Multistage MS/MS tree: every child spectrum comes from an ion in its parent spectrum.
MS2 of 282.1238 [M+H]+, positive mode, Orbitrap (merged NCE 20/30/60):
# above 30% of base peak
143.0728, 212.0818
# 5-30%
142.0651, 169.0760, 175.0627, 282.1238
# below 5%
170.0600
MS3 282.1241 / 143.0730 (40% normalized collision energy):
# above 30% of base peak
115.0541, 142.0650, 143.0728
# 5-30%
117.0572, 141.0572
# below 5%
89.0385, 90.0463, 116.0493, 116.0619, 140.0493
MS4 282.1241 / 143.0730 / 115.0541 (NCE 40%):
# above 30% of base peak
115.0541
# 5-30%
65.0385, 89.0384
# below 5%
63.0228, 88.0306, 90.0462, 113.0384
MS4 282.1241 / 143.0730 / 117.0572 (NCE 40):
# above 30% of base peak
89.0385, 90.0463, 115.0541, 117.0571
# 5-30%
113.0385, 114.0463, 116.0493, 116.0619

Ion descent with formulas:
C16H16N3O2+, minus C6H7N2O2 gives C10H9N+, minus CH2N gives C9H7+
C16H16N3O2+, minus C6H7N2O2 gives C10H9N+, minus C2H2 gives C8H7N+
{"formula": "C16H15N3O2", "smiles": "c1(-c2nc(C3CCCO3)no2)ccc2nccc(C)c2c1"}
